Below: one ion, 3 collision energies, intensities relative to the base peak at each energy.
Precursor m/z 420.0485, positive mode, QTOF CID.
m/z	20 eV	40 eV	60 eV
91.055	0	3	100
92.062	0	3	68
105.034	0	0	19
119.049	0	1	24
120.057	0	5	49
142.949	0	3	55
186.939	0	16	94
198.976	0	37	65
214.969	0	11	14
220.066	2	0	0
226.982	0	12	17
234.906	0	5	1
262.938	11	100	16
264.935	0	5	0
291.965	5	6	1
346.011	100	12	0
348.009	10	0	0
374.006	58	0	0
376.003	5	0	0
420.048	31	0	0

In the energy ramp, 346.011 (C13H17BrNO3S+) starts as the base peak and 91.055 (C7H7+) ends as it.
Question: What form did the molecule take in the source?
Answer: [M+H]+
Question: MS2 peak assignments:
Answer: 374.006 C14H17BrNO4S+, 346.011 C13H17BrNO3S+, 262.938 C8H8BrO3S+, 198.976 C8H8BrO+, 142.949 C5H4Br+, 120.057 C8H8O+, 119.049 C8H7O+, 92.062 C7H8+
Question: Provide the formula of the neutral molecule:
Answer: C16H22BrNO5S
Question: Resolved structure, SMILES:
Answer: CCOC(=O)C1CCCN(S(=O)(=O)c2ccc(Br)c(OCC)c2)C1
